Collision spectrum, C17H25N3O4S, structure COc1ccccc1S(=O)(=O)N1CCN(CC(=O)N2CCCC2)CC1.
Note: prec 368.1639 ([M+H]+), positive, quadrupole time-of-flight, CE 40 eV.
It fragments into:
mz_array: [269.0960,97.0763,121.0651,271.0940,171.0116,99.0920]
intensity_array: [100,51,22,7,7,5]
ion: ["C12H17N2O3S+","C5H9N2+",null,null,"C7H7O3S+","C5H11N2+"]
